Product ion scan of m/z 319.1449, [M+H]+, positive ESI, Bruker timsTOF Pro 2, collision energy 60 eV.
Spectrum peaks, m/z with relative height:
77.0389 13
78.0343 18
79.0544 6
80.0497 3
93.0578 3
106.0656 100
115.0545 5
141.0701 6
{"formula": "C20H18N2O2", "smiles": "O=C(NCCc1cccnc1)c1ccc(Oc2ccccc2)cc1"}
